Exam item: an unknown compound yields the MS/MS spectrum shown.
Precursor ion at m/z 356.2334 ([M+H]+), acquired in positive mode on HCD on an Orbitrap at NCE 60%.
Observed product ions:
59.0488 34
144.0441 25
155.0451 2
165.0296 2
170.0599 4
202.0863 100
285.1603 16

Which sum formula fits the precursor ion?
C21H30N3O2+
Based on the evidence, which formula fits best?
C21H29N3O2
Top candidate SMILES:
COCCn1cc(C(=O)N2CCCC2CN2CCCC2)c2ccccc21
